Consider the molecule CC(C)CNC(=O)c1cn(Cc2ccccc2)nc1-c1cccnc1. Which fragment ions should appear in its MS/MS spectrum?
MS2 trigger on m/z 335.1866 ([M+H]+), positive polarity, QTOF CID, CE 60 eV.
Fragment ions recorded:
> productMz=65.0386, height=4
> productMz=91.0543, height=100, id=C7H7+
> productMz=116.0498, height=9
> productMz=117.0576, height=13
> productMz=172.0511, height=10, id=C9H6N3O+
> productMz=187.0617, height=4, id=C9H7N4O+
> productMz=206.0961, height=4
> productMz=234.1032, height=8, id=C15H12N3+
CCS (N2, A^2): 191.8
